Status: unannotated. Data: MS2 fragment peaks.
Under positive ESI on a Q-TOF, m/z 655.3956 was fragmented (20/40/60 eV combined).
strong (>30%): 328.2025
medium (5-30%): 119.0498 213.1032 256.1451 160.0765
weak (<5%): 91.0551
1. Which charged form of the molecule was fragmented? [2M+H]+
2. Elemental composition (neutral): C19H25N3O2
3. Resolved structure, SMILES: Cc1cc(C)n(Cc2cccc(C(=O)N3CCOCC3(C)C)c2)n1
